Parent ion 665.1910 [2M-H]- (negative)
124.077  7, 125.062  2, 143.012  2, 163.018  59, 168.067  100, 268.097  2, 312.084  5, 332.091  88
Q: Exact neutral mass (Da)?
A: 333.0988
Q: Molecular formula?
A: C15H15F4NO3
Q: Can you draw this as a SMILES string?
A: O=C(NC1CCC(C(=O)O)CC1)c1cccc(C(F)(F)F)c1F
Q: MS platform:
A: Bruker timsTOF Pro 2
Q: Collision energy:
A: 60 eV
Q: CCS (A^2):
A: 242.1
